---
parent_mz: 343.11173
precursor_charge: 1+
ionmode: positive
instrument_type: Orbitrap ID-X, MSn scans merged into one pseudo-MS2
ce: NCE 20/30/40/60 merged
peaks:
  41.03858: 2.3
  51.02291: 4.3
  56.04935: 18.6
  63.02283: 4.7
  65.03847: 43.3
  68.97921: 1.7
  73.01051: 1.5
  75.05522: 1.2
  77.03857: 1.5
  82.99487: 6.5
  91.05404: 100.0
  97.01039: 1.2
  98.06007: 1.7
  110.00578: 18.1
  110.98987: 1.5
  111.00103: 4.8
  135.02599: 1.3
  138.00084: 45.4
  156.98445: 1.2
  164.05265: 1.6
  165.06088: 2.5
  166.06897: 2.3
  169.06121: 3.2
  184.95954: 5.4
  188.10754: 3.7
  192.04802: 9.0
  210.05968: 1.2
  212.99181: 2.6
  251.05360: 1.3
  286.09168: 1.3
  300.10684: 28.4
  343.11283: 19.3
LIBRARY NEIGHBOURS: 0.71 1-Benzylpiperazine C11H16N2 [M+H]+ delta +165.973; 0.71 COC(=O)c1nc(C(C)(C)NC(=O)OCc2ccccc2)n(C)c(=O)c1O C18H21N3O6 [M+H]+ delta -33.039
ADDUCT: [M+H]+
CANDIDATE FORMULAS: C18H15F5O (+0.4 ppm), C18H18N2O3S (+1.9 ppm), C12H19N6O2PS (+4.9 ppm); 44 CHNOPSFCl formulas within 5 ppm
FORMULA: C18H18N2O3S
FRAGMENTS: 300.10684 C17H18NO2S+, 192.04802 C10H10NOS+, 138.00084 C6H4NOS+, 110.00578 C5H4NS+, 91.05404 C7H7+
SMILES: N1C(=O)N(C)C(C)=C(C(=O)OCc2ccccc2)C1c1ccsc1
